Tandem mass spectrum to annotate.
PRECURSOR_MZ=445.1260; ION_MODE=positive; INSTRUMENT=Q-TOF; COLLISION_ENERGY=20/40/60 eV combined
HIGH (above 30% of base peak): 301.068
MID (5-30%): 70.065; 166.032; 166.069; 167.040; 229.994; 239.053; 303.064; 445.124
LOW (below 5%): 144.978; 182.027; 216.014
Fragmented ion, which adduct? [M+H]+
Formula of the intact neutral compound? C22H24N2O4S2
Putative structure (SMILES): C1CCN(S(=O)(=O)c2ccc(CC(=O)NCCOc3ccc4ccccc4c3)s2)C1
